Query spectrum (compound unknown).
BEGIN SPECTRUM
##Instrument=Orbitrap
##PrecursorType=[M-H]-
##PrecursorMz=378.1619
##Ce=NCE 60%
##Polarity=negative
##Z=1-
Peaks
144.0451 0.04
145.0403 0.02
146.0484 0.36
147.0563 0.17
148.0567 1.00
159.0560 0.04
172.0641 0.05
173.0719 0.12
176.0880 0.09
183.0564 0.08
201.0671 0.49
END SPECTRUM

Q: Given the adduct [M-H]-, what is the neutral mass? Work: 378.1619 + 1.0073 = 379.1692 Da.
Accurate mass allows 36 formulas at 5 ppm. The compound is C22H22FN3O2 (-1.1 ppm, 13 rings plus double bonds).
Assign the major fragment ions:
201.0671 C11H9N2O2-, loss of C11H12FN
183.0564 C11H7N2O-, loss of C11H14FNO
176.0880 C11H11FN-, loss of C11H10N2O2
173.0719 C10H9N2O-, loss of C12H12FNO
148.0567 C9H7FN-, loss of C13H14N2O2
147.0563 C8H7N2O-, loss of C14H14FNO
146.0484 C8H6N2O-, loss of C14H15FNO
Likely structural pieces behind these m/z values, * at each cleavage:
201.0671 *C(=O)CCCc1ccc2[nH]c(=O)[nH]c2c1
176.0880 *N1CC2(CCC2)c2c(F)cccc21
173.0719 *CCCc1ccc2[nH]c(=O)[nH]c2c1
147.0563 *Cc1ccc2[nH]c(=O)[nH]c2c1
Candidate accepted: O=C(CCCc1ccc2[nH]c(=O)[nH]c2c1)N1CC2(CCC2)c2c(F)cccc21, C22H22FN3O2.
